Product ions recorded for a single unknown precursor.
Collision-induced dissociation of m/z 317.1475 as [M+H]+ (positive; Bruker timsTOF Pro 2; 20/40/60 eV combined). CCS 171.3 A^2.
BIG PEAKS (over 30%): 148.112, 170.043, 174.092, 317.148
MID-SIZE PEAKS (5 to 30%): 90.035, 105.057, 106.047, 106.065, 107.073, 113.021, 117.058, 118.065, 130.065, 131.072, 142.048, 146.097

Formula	C15H19F3N2O2
Smiles	[nH]1c(C2CC2)cc(C(=O)N(C)CC(O)C(F)(F)F)c1C1CC1
